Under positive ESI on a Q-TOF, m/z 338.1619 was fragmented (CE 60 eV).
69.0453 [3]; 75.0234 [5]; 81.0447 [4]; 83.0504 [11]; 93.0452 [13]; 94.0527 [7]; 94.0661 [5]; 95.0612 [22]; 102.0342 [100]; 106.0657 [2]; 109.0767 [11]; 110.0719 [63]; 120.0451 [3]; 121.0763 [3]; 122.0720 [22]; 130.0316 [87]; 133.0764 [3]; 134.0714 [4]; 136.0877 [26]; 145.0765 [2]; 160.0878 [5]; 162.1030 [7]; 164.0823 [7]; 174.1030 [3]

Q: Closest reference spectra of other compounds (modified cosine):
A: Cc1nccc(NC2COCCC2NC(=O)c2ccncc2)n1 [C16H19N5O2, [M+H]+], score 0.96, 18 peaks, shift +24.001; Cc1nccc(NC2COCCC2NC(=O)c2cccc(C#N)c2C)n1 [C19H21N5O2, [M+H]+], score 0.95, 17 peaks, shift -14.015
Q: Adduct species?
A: [M+H]+
Q: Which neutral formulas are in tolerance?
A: C9H21FN9O2P (+1.9 ppm), C18H19N5O2 (+2.2 ppm), C10H23F4N5OS (-3.9 ppm), C16H29Cl2NO2 (-8.6 ppm); 37 CHNOPSFCl formulas within 10 ppm
Q: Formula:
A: C18H19N5O2
Q: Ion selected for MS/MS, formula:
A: C18H20N5O2+
Q: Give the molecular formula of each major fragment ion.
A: 136.0877 C7H10N3+; 122.0720 C6H8N3+; 110.0719 C5H8N3+; 102.0342 C7H4N+; 95.0612 C5H7N2+; 94.0527 C5H6N2+; 93.0452 C5H5N2+; 83.0504 C5H7O+
Q: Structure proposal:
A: Cc1nccc(NC2COCCC2NC(=O)c2ccc(C#N)cc2)n1
